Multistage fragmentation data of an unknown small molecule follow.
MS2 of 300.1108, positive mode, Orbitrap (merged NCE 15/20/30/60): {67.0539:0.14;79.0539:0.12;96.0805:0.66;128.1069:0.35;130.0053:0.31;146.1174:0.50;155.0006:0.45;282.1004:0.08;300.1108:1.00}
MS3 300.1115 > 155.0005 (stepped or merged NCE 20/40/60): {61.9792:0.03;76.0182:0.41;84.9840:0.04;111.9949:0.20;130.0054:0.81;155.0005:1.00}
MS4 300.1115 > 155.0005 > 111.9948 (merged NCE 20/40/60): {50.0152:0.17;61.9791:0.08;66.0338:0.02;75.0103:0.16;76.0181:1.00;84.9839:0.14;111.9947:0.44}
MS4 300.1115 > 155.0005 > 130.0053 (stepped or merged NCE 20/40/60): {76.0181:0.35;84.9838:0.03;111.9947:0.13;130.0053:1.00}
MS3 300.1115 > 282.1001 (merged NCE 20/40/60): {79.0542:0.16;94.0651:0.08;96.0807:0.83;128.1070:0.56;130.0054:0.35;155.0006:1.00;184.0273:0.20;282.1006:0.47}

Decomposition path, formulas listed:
C13H19ClN3O3+ -(C7H15NO2)-> C6H4ClN2O+ -(CHNO)-> C5H3ClN+
C13H19ClN3O3+ -(H2O)-> C13H17ClN3O2+
Note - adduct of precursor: [M+H]+. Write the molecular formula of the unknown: C13H18ClN3O3. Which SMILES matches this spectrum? COCC1(O)CCN(C(=O)Nc2ccc(Cl)cn2)CC1.
